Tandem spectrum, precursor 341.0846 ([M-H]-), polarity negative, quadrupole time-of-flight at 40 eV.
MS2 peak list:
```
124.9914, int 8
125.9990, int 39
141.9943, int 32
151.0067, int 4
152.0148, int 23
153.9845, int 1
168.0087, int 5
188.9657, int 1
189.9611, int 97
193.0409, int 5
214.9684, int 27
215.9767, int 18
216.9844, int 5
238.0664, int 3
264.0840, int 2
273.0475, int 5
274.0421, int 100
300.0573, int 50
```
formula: C14H19ClN4O2S
smiles: CC(CC#N)NS(=O)(=O)c1cnc(N2CCCCC2)c(Cl)c1
